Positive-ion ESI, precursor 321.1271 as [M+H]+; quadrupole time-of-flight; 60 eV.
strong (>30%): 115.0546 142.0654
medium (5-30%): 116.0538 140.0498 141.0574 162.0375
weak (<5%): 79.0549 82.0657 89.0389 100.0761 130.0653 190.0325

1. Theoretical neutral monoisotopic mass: 320.1195
2. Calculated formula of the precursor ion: C16H21N2O3S+
3. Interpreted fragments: 142.0654 C10H8N+; 140.0498 C10H6N+; 116.0538 C5H10NS+
4. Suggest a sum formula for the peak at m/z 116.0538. C5H10NS+
5. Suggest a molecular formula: C16H20N2O3S
6. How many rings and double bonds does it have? 8
7. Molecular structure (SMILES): Cc1cnc2c(S(=O)(=O)NC3CCOC3(C)C)cccc2c1
